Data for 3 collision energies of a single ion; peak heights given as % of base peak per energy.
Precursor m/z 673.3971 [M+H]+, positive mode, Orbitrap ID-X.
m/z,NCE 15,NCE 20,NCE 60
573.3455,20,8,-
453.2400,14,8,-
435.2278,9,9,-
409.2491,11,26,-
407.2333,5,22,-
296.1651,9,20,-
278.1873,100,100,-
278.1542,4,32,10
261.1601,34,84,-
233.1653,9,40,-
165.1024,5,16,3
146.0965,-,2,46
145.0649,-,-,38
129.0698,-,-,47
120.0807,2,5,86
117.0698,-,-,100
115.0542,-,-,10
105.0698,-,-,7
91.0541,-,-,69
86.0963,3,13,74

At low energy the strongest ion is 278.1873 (C15H24N3O2+), but at high energy 117.0698 (C9H9+) outgrows it.
Q: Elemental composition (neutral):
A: C39H52N4O6
Q: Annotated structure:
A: CC(C)CC(NC(=O)C(Cc1ccccc1)CC(O)C(Cc1ccccc1)NC(=O)OC(C)(C)C)C(=O)NC(Cc1ccccc1)C(N)=O
